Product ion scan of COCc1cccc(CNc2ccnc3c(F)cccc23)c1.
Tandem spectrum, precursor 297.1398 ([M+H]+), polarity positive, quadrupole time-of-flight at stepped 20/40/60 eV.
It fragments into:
Mass|RA|annotation
297.1406|999|C18H18FN2O+
105.0702|871|C8H9+
77.0388|217|C6H5+
79.0545|209|C6H7+
103.0544|173|C8H7+
135.0807|58|C9H11O+
265.1132|36|C17H14FN2+
Ion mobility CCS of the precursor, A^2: 172.6
